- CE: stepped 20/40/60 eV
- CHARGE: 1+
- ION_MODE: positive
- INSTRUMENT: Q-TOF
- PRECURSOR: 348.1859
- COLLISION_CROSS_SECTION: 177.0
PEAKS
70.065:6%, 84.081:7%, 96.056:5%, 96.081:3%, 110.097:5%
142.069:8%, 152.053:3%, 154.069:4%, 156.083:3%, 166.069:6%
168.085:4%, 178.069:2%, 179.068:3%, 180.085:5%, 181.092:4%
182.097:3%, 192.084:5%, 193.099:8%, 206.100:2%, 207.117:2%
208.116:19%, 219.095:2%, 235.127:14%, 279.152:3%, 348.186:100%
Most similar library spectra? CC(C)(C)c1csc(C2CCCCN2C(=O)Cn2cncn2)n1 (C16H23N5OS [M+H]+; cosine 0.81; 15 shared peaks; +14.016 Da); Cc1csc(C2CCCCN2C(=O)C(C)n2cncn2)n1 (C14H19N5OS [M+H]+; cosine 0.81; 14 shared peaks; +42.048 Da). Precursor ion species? [M+H]+. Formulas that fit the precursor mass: C17H25N5OS (+1.8 ppm), C11H28Cl2FN7 (+5.5 ppm), C18H26N3O2P (+6.8 ppm); 35 CHNOPSFCl formulas within 10 ppm. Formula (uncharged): C17H25N5OS. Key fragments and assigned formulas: 235.127 C13H19N2S+, 208.116 C12H18NS+, 142.069 C7H12NS+. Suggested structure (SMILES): CC(C(=O)N1CCCCC1c1nc(C(C)(C)C)cs1)n1cncn1.
